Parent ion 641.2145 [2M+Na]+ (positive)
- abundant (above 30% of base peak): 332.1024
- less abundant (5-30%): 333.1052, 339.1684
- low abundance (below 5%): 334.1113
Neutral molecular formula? C14H16FN3O4. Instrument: Bruker timsTOF Pro 2. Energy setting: 20/40/60 eV combined. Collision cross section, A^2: 242.0.
